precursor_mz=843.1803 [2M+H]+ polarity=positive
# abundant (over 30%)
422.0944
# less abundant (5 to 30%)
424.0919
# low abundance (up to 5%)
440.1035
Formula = C19H20ClN3O4S
Instrument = Bruker timsTOF Pro 2
Collision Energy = 20 eV
Ccs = 277.6
